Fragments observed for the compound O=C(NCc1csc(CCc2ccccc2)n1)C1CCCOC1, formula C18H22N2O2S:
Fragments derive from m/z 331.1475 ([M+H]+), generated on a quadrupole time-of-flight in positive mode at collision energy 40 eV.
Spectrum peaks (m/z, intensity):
70.9953 0.06; 85.0650 0.06 C5H9O+; 132.0808 0.03; 161.0425 0.03; 168.0814 0.10; 169.0887 0.06; 202.0690 1.00 C12H12NS+; 204.0667 0.06
